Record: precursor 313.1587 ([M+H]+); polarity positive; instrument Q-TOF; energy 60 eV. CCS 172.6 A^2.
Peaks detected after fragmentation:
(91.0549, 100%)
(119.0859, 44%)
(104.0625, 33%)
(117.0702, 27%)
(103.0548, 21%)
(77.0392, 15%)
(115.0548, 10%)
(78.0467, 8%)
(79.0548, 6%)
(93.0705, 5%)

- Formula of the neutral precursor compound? C15H24N2O3S
- Anyone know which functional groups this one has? tertiary amine, sulfonamide, benzene ring, morpholine
- Structure, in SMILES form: c1cc(CS(=O)(=O)NCC2CN(C)CCO2)ccc1CC
